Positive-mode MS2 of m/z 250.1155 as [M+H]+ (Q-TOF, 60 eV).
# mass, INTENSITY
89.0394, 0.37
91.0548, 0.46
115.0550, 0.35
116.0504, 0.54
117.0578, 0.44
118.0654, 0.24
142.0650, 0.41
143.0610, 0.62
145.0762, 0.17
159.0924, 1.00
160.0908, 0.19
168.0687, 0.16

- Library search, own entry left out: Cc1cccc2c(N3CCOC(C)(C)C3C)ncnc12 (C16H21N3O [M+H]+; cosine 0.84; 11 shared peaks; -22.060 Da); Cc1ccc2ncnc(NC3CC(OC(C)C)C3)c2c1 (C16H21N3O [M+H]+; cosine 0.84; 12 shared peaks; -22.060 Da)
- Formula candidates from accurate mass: C8H11N9O (-1.7 ppm), C13H13F2N3 (+1.9 ppm), C7H15F4N3O2 (-7.3 ppm), C8H16FN5OS (+9.1 ppm); 10 CHNOPSFCl formulas within 10 ppm
- Composition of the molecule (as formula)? C13H13F2N3
- Assign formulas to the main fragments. 168.0687 C11H8N2+, 145.0762 C9H9N2+, 143.0610 C9H7N2+
- Propose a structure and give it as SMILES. Cc1ccc2ncnc(NC3CC(F)(F)C3)c2c1
- Assigned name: N-(3,3-difluorocyclobutyl)-6-methylquinazolin-4-amine
